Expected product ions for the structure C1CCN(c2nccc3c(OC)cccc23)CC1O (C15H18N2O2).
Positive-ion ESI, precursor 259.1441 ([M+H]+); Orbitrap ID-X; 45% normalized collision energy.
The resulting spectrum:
(130.0651, 38) C9H8N+
(156.0675, 21) C10H8N2+
(181.0761, 23) C12H9N2+
(187.0866, 131) C11H11N2O+
(198.0786, 240) C12H10N2O+
(198.1149, 51) C13H14N2+
(209.1074, 147) C14H13N2+
(210.1153, 131) C14H14N2+
(213.1023, 1000) C13H13N2O+
(225.1022, 27) C14H13N2O+
(226.1101, 154) C14H14N2O+
(241.1336, 421) C15H17N2O+
(259.1438, 82) C15H19N2O2+
